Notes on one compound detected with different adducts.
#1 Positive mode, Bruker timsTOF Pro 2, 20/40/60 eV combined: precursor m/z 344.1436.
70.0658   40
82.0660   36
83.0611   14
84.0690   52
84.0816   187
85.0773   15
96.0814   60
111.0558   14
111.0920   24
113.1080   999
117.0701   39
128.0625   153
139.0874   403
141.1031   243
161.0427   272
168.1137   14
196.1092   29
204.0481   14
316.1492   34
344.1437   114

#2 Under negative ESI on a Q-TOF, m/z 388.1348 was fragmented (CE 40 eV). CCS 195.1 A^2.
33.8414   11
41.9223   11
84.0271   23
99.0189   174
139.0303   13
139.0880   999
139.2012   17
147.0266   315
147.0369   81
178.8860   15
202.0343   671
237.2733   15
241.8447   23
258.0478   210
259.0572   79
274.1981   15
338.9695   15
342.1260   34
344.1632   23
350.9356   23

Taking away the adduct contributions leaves 343.1363 from 344.1436 as [M+H]+, 343.1366 from 388.1348 as [M+HCOO]-.
Elemental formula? C18H21N3O2S
Identify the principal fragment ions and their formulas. from the [M+H]+ precursor, 161.0427 C10H9S+; 141.1031 C7H13N2O+; 139.0874 C7H11N2O+; 113.1080 C6H13N2+; 84.0816 C5H10N+
2D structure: O=C(NCCc1csc2ccccc12)N1CCN(C2CC2)C(=O)C1
